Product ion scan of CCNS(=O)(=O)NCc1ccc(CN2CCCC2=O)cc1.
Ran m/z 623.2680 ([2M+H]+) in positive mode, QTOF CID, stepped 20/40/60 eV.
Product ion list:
{"peak_list": {"188.108": [100, "C12H14NO+"], "205.134": [10, "C12H17N2O+"], "118.066": [5, "C8H8N+"]}}
